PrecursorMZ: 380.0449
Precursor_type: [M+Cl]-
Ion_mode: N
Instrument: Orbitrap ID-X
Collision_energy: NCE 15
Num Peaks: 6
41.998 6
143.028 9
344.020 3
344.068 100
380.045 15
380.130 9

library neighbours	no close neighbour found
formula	C14H14F3N3O2S
diagnostic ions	41.998 = cyanate
groups	amide, thioether, benzene ring, trifluoromethyl
smiles	CCCSc1nnc(CNC(=O)c2cccc(C(F)(F)F)c2)o1
